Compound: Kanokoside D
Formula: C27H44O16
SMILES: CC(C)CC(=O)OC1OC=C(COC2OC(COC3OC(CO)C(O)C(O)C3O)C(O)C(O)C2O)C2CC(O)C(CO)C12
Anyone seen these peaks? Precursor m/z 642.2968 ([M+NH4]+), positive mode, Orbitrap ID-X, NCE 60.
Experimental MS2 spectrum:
# M [5-30%]
133.065, 115.054, 145.065, 109.065, 93.070, 85.028, 121.065, 81.070, 107.049, 93.033, 69.033, 95.049, 81.033
# S [above 30% of base peak]
117.070, 107.085, 79.054, 135.080, 105.070, 91.054, 163.076
